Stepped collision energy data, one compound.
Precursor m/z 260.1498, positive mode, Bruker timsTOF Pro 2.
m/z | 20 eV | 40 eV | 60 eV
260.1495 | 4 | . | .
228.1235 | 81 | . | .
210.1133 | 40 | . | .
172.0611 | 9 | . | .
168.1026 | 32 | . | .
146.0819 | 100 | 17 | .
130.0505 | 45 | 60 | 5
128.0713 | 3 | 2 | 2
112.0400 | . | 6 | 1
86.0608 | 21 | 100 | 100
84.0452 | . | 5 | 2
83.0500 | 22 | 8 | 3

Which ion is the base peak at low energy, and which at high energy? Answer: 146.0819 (C6H12NO3+) and 86.0608 (C4H8NO+), respectively.
What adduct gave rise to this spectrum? [M+H]+
Product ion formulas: 228.1235 C11H18NO4+; 210.1133 C11H16NO3+; 168.1026 C9H14NO2+; 146.0819 C6H12NO3+; 130.0505 C5H8NO3+; 86.0608 C4H8NO+; 83.0500 C5H7O+
From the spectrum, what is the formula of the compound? C12H21NO5
What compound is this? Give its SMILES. COC(C)(C)CC(=O)N1CCOCC1CC(=O)O
